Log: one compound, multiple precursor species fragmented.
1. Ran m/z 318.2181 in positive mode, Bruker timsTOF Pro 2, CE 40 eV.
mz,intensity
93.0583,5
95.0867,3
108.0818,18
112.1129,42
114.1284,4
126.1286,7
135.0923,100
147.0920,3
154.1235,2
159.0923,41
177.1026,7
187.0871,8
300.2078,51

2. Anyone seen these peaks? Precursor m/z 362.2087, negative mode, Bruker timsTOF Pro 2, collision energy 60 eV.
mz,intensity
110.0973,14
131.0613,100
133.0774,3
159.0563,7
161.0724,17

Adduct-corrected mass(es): 317.2108 from 318.2181 as [M+H]+, 317.2105 from 362.2087 as [M+HCOO]-.
{"formula": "C18H27N3O2", "fragments": "from the [M+HCOO]- precursor, 161.0724 C9H9N2O-, 159.0563 C9H7N2O-, 131.0613 C8H7N2-, 110.0973 C7H12N-", "smiles": "CC(=O)Nc1ccc(C)cc1NCC(=O)N1C(C)CCCC1C", "name": "N-(2-{[2-(2,6-dimethylpiperidin-1-yl)-2-oxoethyl]amino}-4-methylphenyl)acetamide"}
